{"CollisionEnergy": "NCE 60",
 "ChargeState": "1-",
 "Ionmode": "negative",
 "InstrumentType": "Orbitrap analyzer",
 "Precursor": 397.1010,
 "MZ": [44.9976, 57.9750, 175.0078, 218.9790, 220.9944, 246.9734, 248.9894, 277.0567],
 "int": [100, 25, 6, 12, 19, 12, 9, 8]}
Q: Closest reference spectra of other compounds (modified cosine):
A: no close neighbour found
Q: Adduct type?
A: [M+HCOO]-
Q: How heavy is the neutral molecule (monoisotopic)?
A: 352.1028
Q: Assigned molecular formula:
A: C15H20N4O2S2
Q: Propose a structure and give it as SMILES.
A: CCCCN1CNc2c(C(=O)OCC)sc3nc(SC)nc1c23
